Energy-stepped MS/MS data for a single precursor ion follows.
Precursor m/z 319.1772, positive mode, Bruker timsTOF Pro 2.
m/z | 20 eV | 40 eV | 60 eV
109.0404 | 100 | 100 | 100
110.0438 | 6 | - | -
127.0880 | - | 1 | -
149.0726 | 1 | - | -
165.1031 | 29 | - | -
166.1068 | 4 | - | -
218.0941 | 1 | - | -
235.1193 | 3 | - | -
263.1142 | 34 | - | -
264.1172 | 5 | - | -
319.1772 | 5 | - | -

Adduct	[M+H]+
Fragments	263.1142 C12H15N4O3+, 165.1031 C9H13N2O+, 109.0404 C5H5N2O+
Formula	C16H22N4O3
Smiles	Cc1cc(C(=O)N(C2CC2)C2CC(=O)NC2=O)nn1C(C)(C)C
